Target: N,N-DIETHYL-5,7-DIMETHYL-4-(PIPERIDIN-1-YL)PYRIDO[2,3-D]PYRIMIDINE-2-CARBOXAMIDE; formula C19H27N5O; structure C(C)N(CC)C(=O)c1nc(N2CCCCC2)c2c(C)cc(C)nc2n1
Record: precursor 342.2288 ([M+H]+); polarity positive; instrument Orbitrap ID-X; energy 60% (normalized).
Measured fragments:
         m/z         Int.
=========================
     72.0443         0.06
     84.0807         0.04
    100.0756         0.04
    109.0759         0.08
    158.0711         1.00
    160.0868         0.12
    176.0819         0.07
    199.1230         0.10
    241.1448         0.46
    243.1605         0.15
    259.1555         0.06
    342.2284         0.09
